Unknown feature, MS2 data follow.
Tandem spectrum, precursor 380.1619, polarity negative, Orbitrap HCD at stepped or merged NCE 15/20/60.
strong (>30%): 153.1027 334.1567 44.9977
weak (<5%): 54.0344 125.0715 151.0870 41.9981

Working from [M+HCOO]-: M = 380.1619 - 44.9982 = 335.1637 Da.
Formula: C17H22FN3O3, -2.5 ppm, RDBE 8 (one of 20 candidates at 5 ppm).
Interpreting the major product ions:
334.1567 C17H21FN3O3-, loss of formic acid from the adduct (CH2O2)
153.1027 C8H13N2O-, loss of C10H10FNO4
54.0344 C3H4N-, loss of C15H19FN2O5
Rough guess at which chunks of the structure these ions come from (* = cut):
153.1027 *N1CCCC1C(=O)NC1CC1
54.0344 *NC1CC1
The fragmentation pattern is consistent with COc1ccc(CNC(=O)N2CCCC2C(=O)NC2CC2)cc1F, formula C17H22FN3O3.
